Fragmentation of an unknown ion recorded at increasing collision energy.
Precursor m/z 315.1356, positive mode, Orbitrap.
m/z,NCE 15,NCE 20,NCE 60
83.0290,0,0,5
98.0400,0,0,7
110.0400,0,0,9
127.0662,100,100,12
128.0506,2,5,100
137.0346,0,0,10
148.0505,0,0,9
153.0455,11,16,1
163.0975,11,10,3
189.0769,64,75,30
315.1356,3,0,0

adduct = [M+H]+
fragments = 189.0769 C9H9N4O+; 163.0975 C8H11N4+; 153.0455 C7H6FN2O+; 127.0662 C6H8FN2+
formula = C15H15FN6O
smiles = Cc1nn(C)c2ncc(NC(=O)NCc3ncccc3F)cc12
